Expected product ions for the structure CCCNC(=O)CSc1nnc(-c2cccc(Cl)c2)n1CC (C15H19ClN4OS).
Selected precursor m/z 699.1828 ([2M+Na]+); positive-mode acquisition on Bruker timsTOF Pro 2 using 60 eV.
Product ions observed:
moz:154.030; y:20; ann:C5H9NNaOS+ | moz:361.086; y:100; ann:C15H19ClN4NaOS+
CCS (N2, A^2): 251.8
